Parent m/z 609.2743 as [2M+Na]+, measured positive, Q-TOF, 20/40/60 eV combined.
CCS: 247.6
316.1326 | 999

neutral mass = 293.1427
formula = C16H20FNO3
precursor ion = C32H40F2N2NaO6+
